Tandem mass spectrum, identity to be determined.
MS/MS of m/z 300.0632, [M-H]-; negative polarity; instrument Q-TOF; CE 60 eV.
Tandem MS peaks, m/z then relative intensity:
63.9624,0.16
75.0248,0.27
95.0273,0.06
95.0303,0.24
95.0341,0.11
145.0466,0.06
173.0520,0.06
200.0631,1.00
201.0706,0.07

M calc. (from [M-H]-): 300.0632 + 1.0073 = 301.0705 Da
Candidates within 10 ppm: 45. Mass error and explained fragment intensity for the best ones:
C13H17FNO2PS +1.0 ppm, 100%
C9H14F3N3O3S -1.1 ppm, 100%
C12H13F2N3O2S +2.7 ppm, 100%
Coverage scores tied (C12H13F2N3O2S, C9H14F3N3O3S); formula set to C12H13F2N3O2S (+2.7 ppm, RDBE 7).
Fragment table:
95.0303 C6H4F-, loss of C6H8FN3O2S
63.9624 O2S-, loss of C12H12F2N3
Annotation: Cc1n[nH]c(C)c1NS(=O)(=O)Cc1c(F)cccc1F, C12H13F2N3O2S
